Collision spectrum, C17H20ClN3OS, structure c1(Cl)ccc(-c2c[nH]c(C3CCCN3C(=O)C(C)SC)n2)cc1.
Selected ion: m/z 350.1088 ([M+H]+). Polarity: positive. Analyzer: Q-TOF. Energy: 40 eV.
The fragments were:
117.058 (7), 152.027 (4), 179.038 (10, C9H8ClN2+), 216.045 (4), 231.069 (100, C13H12ClN2+)
Ion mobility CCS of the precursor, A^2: 185.6
